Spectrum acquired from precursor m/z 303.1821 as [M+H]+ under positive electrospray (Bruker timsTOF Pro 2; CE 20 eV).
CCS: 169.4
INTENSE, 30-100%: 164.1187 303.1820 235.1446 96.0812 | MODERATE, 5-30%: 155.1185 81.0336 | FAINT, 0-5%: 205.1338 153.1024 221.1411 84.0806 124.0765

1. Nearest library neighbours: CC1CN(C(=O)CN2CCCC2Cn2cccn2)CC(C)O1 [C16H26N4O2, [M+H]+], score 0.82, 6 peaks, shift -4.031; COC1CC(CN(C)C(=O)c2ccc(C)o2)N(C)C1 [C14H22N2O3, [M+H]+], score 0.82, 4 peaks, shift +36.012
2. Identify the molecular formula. C16H22N4O2
3. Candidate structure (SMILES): CN(Cc1ccco1)C(=O)CN1CCCC1Cn1cccn1
4. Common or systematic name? N-[(furan-2-yl)methyl]-N-methyl-2-{2-[(1H-pyrazol-1-yl)methyl]pyrrolidin-1-yl}acetamide
